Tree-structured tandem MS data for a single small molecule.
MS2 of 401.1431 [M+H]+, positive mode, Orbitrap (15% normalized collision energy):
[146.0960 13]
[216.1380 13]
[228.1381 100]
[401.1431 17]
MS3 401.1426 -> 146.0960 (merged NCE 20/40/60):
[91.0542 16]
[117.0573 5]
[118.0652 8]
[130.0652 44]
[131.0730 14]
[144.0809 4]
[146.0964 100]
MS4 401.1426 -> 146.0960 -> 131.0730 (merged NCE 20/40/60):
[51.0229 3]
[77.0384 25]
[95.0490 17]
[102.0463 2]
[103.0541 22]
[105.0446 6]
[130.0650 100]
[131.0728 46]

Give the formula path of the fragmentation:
C22H23ClFN2O2+ -(C12H11ClFNO2)-> C10H12N+ -(CH3)-> C9H9N+
Empirical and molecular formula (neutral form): C22H22ClFN2O2. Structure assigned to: 2-CHLORO-N-[(1-CYCLOBUTANECARBONYL-1,2,3,4-TETRAHYDROQUINOLIN-6-YL)METHYL]-5-FLUOROBENZAMIDE. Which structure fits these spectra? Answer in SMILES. O=C(NCc1ccc2c(c1)CCCN2C(=O)C1CCC1)c1cc(F)ccc1Cl.
